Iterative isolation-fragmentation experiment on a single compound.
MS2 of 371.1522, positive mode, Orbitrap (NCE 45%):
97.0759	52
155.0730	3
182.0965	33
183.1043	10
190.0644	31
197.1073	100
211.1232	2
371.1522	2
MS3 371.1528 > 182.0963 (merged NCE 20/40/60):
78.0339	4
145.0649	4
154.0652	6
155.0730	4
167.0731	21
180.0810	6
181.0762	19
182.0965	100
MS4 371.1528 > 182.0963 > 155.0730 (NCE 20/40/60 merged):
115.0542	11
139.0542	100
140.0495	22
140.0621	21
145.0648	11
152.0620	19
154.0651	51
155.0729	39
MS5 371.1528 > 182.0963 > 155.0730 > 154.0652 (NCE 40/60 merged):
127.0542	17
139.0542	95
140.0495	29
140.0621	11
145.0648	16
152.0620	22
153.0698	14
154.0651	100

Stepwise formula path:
C19H23N4O2S+ -(C6H11N3O2S)-> C13H12N+ -(C2H3)-> C11H9N+ -(H)-> C11H8N+
adduct	[M+H]+
formula	C19H22N4O2S
smiles	Cc1cnn(C)c1S(=O)(=O)N(C)C(C)c1cccc(-c2ccncc2)c1
